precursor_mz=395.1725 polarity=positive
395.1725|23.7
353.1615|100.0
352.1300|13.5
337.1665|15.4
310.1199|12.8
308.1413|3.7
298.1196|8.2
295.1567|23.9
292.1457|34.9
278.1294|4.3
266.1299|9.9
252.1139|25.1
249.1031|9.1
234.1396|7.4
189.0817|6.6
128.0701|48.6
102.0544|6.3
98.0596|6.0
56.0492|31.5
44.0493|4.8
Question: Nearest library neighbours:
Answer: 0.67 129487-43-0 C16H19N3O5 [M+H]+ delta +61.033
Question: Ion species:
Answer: [M+H]+
Question: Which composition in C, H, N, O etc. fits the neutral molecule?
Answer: C18H23FN4O5
Question: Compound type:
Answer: Organoheterocyclic compounds > Diazinanes > Piperazines
Question: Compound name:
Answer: Eperezolid
Question: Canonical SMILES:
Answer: CC(=O)NCC1CN(c2ccc(N3CCN(C(=O)CO)CC3)c(F)c2)C(=O)O1
Question: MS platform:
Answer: Orbitrap ID-X
Question: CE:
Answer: NCE 30%
